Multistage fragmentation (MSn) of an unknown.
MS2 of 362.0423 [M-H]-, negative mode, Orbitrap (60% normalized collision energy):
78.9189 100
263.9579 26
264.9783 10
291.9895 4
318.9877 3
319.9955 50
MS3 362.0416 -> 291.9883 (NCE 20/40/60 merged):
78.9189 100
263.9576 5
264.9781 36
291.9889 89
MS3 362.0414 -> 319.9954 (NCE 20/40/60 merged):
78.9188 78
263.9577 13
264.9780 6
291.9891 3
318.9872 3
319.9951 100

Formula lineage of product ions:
C15H14BrFN5- -(C3H6)-> C12H8BrFN5-
What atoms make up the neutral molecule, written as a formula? C15H15BrFN5. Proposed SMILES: Cc1nc(-c2cnc(-c3ccc(Br)cc3F)[nH]2)n(C(C)C)n1.
